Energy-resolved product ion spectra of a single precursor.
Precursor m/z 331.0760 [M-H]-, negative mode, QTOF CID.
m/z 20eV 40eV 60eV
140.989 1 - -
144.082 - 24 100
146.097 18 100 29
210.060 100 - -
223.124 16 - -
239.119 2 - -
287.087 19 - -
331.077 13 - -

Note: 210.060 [C10H12NO2S-] is the top peak at low CE, replaced by 144.082 [C10H10N-] once the energy is high.
{"formula": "C16H16N2O4S", "smiles": "Cc1cc2c(cc1C)N(S(=O)(=O)c1cc(C(=O)O)ccn1)CC2"}
